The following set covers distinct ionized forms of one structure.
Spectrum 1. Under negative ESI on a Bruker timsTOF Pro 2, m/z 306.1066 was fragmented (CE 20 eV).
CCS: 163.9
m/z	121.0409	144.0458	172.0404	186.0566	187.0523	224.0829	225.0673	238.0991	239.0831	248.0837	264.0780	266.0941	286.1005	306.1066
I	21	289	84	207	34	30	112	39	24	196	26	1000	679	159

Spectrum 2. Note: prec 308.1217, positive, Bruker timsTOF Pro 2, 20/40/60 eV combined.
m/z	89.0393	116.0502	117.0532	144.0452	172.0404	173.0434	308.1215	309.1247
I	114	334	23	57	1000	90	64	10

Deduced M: 307.1139 from 306.1066 as [M-H]-, 307.1144 from 308.1217 as [M+H]+.
1. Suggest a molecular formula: C15H15F2N3O2
2. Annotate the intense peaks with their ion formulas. from the [M+H]+ precursor, 172.0404 C10H6NO2+, 116.0502 C5H7FNO+
3. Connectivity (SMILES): O=C(c1cccc2ccc(O)nc12)N1CCNCC1C(F)F
